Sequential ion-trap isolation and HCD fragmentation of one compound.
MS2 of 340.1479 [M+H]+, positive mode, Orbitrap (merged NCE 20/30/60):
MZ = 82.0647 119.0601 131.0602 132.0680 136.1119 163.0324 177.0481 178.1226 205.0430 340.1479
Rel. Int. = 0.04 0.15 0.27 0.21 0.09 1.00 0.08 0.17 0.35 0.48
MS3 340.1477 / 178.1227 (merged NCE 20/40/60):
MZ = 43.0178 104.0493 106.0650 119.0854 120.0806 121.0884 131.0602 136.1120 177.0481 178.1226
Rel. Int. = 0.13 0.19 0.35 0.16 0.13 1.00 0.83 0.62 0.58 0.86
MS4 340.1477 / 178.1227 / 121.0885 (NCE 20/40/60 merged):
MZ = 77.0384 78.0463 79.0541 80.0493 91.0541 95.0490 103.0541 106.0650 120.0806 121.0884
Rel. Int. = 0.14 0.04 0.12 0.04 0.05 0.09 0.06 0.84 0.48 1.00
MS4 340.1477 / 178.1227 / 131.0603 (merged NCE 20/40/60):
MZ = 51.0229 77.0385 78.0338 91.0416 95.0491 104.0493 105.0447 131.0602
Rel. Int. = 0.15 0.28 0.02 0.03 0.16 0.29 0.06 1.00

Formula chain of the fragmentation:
C19H22N3OS+, minus C8H6N2S gives C11H16NO+, minus C3H5O gives C8H11N+
FORMULA: C19H21N3OS
SMILES: Cc1cc(C)c(NC(=O)CSCc2nc3ccccc3[nH]2)c(C)c1
